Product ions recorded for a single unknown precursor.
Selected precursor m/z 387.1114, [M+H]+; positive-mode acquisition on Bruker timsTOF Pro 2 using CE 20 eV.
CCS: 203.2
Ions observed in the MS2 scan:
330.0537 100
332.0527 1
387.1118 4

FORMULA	C20H19ClN2O4
SMILES	N(C(=O)Cc1cc(Cl)c2c(c1)OCCO2)c1cccc(C(=O)NC2CC2)c1
